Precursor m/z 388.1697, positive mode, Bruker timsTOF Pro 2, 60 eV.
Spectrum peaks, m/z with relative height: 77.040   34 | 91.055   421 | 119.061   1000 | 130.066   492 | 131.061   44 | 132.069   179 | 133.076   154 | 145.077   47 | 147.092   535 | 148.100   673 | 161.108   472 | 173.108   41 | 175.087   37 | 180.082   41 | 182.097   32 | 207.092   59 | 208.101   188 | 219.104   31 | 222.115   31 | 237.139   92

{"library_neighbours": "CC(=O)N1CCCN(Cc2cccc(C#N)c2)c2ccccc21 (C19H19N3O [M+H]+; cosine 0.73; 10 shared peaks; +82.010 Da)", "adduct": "[M+H]+", "formula": "C20H25N3O3S", "fragments": "161.108 C10H13N2+; 148.100 C9H12N2+; 147.092 C9H11N2+; 133.076 C8H9N2+; 132.069 C8H8N2+; 130.066 C9H8N+; 119.061 C7H7N2+; 91.055 C7H7+", "smiles": "CC(=O)N1CCCN(Cc2cccc(S(=O)(=O)N(C)C)c2)c2ccccc21"}
